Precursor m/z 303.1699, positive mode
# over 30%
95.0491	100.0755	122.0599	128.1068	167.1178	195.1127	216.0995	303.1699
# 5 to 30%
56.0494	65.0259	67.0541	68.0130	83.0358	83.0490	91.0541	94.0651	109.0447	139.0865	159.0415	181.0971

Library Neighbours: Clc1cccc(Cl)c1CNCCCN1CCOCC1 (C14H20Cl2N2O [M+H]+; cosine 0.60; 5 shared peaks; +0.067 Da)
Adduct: [M+H]+
Candidate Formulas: C15H24F2N2S (-0.7 ppm), C17H22N2O3 (-1.4 ppm), C12H22F4N2O2 (+2.9 ppm), C10H22N8OS (-3.7 ppm), C17H25ClF2 (+4.4 ppm); 13 CHNOPSFCl formulas within 5 ppm
Formula: C17H22N2O3
Fragments: 195.1127 C10H15N2O2+, 181.0971 C9H13N2O2+, 167.1178 C9H15N2O+, 122.0599 C7H8NO+, 95.0491 C6H7O+
Smiles: Cc1ccccc1OCC(=O)NN=C1CC(=O)CC(C)(C)C1
Instrument: Orbitrap ID-X, MSn scans merged into one pseudo-MS2
Collision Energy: stepped or merged NCE 20/30/40/45/60
